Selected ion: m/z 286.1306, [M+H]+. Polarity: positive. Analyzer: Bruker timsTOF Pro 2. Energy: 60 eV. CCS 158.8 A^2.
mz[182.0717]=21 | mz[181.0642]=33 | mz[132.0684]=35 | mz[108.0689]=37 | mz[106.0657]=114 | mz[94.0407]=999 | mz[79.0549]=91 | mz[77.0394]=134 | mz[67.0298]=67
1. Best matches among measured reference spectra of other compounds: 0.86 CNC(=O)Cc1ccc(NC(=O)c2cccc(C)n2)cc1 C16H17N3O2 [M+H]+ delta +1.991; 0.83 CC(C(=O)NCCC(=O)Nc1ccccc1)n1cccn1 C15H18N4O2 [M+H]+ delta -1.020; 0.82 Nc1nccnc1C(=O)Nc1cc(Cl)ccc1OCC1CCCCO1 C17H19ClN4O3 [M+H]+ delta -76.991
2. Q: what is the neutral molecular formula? C14H15N5O2
3. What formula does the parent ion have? C14H16N5O2+
4. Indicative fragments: 77.0394 = phenyl
5. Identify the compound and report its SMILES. c1cc(NC(C)=O)c(C)c(NC(=O)c2nccnc2N)c1
6. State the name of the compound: 3-amino-N-(3-acetamido-2-methylphenyl)pyrazine-2-carboxamide
